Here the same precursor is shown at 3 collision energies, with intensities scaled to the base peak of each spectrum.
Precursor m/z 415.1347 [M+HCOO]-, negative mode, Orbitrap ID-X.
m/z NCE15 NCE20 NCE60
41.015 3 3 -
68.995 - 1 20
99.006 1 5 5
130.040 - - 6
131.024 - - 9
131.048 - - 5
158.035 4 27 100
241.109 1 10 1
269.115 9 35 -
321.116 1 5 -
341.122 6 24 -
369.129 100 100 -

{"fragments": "369.129 C15H16F3N6O2-, 269.115 C13H13N6O-, 68.995 CF3-", "formula": "C15H17F3N6O2", "smiles": "O=C(Nc1ccc(-n2cnnn2)cc1)N1CCCC(OCC(F)(F)F)C1"}
